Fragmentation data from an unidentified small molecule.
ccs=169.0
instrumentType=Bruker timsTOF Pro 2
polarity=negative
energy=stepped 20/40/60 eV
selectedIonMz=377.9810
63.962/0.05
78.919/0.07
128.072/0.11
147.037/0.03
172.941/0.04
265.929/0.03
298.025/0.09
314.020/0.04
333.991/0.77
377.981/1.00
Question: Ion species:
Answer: [M-H]-
Question: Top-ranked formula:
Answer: C13H15BrFNO4S
Question: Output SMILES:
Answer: O=C(O)C1CCCN(S(=O)(=O)Cc2ccc(Br)c(F)c2)C1
